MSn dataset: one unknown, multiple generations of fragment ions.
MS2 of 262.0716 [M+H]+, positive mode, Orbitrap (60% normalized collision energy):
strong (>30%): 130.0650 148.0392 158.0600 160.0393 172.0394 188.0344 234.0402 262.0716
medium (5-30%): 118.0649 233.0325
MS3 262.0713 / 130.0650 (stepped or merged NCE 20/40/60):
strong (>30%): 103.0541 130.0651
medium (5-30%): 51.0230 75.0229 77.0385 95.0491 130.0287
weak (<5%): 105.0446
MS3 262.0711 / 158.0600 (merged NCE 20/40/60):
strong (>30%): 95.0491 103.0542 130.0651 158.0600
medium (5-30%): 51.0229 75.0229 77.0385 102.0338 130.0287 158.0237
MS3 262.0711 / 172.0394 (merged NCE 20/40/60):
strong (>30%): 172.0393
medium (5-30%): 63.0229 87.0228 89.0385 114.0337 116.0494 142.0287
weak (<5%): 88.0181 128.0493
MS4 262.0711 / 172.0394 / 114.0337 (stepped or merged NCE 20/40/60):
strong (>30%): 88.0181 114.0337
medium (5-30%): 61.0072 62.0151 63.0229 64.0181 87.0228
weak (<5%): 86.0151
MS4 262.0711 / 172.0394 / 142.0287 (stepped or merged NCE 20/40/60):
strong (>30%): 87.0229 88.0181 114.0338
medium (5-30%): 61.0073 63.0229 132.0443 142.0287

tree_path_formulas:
C13H12NO5+, minus C3H4O4 gives C10H8NO+
C13H12NO5+, minus C3H6O3 gives C10H6NO2+, minus C2H2O2 gives C8H4N+
C13H12NO5+, minus C3H6O3 gives C10H6NO2+, minus CH2O gives C9H4NO+
Formula: C13H11NO5
Class: Quinoline carboxylic acids
Smiles: O1COc2cc3c(cc21)c(=O)c(C(=O)O)cn3CC
Name: oxolinic acid
